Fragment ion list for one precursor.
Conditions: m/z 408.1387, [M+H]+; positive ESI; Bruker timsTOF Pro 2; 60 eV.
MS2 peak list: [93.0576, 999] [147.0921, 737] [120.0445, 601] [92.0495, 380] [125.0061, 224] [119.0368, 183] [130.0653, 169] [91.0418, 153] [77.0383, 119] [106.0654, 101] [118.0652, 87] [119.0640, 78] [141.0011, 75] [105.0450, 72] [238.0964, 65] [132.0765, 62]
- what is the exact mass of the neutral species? 407.1304
- Fragment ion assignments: 147.0921 C9H11N2+, 125.0061 C6H5OS+, 120.0445 C7H6NO+, 93.0576 C6H7N+, 92.0495 C6H6N+
- Annotate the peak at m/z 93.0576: C6H7N+
- Loss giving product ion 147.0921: C13H11NO3S
- Which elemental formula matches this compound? C22H21N3O3S
- Calculate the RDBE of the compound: 14
- Proposed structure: c1ccccc1S(=O)(=O)Nc1cccc(C(=O)N2CCCC2c2cccnc2)c1
- Compound: N-{3-[2-(pyridin-3-yl)pyrrolidine-1-carbonyl]phenyl}benzenesulfonamide
